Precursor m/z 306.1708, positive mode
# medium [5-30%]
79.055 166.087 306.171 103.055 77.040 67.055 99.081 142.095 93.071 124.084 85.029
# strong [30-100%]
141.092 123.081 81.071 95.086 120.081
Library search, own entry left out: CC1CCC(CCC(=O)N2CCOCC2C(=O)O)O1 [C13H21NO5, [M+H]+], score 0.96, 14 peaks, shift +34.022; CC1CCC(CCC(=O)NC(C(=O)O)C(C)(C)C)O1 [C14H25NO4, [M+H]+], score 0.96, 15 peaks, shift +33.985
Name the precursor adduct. [M+H]+
Neutral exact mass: 305.1627
Which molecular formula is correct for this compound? C17H23NO4
Notable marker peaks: 120.081 = phenylalanine immonium, 77.040 = phenyl
Structural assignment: CC1CCC(CCC(=O)NC(Cc2ccccc2)C(=O)O)O1
Which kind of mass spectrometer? Bruker timsTOF Pro 2
Which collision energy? 20/40/60 eV combined
CCS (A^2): 171.7
